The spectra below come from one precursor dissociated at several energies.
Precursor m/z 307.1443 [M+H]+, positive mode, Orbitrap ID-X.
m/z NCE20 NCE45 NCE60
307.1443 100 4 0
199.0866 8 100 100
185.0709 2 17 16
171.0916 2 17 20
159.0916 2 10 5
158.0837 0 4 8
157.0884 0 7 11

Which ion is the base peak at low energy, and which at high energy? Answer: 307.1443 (C19H19N2O2+) and 199.0866 (C12H11N2O+), respectively.
Which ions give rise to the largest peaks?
199.0866 C12H11N2O+; 185.0709 C11H9N2O+; 171.0916 C11H11N2+
Q: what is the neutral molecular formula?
C19H18N2O2
Structure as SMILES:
Cc1cccc(OCC(=O)Nc2cccc3nc(C)ccc23)c1
What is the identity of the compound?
N-(2-methylquinolin-5-yl)-2-(m-tolyloxy)acetamide
